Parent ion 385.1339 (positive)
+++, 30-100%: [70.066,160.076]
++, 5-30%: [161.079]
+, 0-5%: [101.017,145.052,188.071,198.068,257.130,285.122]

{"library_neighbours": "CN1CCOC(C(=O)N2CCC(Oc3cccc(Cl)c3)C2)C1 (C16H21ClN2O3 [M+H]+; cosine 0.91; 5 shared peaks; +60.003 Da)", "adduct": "[M+H]+", "formula": "C19H20N4O3S", "fragments": "188.071 C11H10NO2+; 160.076 C10H10NO+; 70.066 C4H8N+", "diagnostic_ions": "70.066 = pyrrolinium (proline/pyrrolidine immonium)", "groups": "amide, methoxy, benzene ring, indole, pyrrolidine, thiazole", "smiles": "COc1ccc2[nH]cc(CC(=O)N3CCCC3C(=O)Nc3nccs3)c2c1", "instrument": "Bruker timsTOF Pro 2", "collision_energy": "40 eV", "ccs": "179.9"}
